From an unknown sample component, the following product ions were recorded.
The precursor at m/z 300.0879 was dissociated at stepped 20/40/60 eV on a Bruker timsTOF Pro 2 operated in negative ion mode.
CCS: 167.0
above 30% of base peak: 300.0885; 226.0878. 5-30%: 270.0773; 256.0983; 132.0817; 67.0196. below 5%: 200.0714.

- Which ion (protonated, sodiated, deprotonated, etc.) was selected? [M-H]-
- Neutral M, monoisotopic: 301.0950
- The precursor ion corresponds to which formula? C16H14NO5-
- Fragment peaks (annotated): 270.0773 C15H12NO4-; 256.0983 C15H14NO3-; 226.0878 C14H12NO2-; 132.0817 C9H10N-; 67.0196 C4H3O-
- Deduce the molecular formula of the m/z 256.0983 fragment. C15H14NO3-
- Can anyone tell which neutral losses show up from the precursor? CH2O (formaldehyde) to 270.0773; CO2 (carbon dioxide) to 256.0983
- Which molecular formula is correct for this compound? C16H15NO5
- Rings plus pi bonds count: 10
- Present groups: carboxylic acid; amide; alcohol; benzene ring; furan
- Best-matching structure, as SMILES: O=C(Nc1ccc(C2CC2C(=O)O)cc1)c1coc(CO)c1
- Which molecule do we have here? rac-(1R,2R)-2-{4-[5-(hydroxymethyl)furan-3-amido]phenyl}cyclopropane-1-carboxylic acid
